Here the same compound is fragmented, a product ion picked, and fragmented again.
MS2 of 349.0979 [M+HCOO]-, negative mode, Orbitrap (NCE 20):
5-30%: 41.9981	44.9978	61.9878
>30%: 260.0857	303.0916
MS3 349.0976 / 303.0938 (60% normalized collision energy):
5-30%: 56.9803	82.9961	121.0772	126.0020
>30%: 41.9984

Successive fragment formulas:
C15H17N4O4S-, minus CH2O2 gives C14H15N4O2S-
1. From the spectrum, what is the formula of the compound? C14H16N4O2S
2. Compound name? 5-[4-(1H-imidazol-2-yl)piperidine-1-carbonyl]thiophene-2-carboxamide
3. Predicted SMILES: NC(=O)c1ccc(C(=O)N2CCC(c3ncc[nH]3)CC2)s1
